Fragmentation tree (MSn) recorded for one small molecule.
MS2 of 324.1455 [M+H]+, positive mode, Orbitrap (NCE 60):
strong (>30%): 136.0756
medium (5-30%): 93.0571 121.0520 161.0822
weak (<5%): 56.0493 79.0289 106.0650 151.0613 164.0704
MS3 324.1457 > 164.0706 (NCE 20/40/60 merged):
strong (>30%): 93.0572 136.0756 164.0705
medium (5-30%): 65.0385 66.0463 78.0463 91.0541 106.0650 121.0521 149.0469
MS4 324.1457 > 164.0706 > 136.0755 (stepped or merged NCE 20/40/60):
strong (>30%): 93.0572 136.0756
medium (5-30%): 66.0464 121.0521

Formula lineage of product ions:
C17H18N5O2+ -(C8H8N4)-> C9H10NO2+ -(CO)-> C8H10NO+
Q: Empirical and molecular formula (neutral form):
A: C17H17N5O2
Q: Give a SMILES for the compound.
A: COc1ccc(NC(=O)c2ccc3nnc(C4CC4)n3n2)c(C)c1
